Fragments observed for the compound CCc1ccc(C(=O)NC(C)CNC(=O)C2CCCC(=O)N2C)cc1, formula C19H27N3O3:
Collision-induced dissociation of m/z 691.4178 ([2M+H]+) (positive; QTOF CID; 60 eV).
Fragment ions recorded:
mass/charge: 105.0708 112.0763 133.0654 190.1230 196.1449 197.1297 207.1501 346.2126
Height: 3 17 100 8 2 4 4 9
ann: [C8H9+] [C6H10NO+] [C9H9O+] [C12H16NO+] [C10H18N3O+] [C10H17N2O2+] [C12H19N2O+] [C19H28N3O3+]
